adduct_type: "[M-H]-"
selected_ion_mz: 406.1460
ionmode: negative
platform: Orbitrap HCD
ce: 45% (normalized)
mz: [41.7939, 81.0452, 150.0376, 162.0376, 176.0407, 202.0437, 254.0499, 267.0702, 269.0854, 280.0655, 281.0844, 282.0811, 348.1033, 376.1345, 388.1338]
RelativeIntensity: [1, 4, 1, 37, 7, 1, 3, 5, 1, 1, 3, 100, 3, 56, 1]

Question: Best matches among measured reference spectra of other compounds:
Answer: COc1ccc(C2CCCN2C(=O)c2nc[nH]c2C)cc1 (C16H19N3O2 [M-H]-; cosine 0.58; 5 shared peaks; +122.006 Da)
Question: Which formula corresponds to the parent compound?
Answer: C20H21N7OS
Question: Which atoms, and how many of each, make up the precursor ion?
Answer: C20H20N7OS-
Question: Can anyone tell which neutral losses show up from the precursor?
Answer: CH2O (formaldehyde) to 376.1345
Question: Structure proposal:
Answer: Cn1cc(C(CO)Nc2nc(-c3cnccn3)nc3sc4c(c23)CCCC4)cn1
